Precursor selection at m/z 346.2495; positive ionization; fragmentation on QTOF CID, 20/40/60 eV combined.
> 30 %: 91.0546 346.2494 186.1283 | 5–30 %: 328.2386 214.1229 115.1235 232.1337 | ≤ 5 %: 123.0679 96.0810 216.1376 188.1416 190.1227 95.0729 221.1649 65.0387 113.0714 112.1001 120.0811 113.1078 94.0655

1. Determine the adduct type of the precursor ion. [M+H]+
2. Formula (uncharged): C20H31N3O2
3. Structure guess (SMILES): C1CN(C(=O)CC2(O)CCCN(Cc3ccccc3)C2)CCCN1C
